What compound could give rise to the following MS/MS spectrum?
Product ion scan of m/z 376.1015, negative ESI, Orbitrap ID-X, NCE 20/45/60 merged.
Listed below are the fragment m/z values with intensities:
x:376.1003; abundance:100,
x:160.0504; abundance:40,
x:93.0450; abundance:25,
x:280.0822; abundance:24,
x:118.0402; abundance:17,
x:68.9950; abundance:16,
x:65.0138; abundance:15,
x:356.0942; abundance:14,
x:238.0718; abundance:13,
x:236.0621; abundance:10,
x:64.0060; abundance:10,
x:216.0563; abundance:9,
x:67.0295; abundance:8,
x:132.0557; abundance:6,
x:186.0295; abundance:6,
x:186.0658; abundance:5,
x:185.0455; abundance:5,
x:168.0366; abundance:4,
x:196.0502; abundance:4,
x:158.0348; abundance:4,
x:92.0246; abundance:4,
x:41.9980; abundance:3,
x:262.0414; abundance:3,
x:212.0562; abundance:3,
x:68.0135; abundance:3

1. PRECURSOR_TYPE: [M-H]-
2. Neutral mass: 377.1100
3. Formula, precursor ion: C17H13F3N5O2-
4. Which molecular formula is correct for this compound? C17H14F3N5O2
5. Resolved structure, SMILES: O=C(Nc1cccnc1)c1cnn2c1NC(c1ccco1)CC2C(F)(F)F
